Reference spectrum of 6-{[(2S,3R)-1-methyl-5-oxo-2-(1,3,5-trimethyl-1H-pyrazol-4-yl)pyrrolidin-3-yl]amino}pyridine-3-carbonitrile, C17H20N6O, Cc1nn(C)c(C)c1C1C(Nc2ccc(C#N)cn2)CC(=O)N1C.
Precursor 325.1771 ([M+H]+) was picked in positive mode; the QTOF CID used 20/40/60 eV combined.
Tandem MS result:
+++ (over 30%) | 215.093; 294.135
++ (5 to 30%) | 96.045; 111.092; 123.092; 147.093; 156.056; 184.051; 187.099; 206.129; 266.141; 325.177
Collision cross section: 182.9
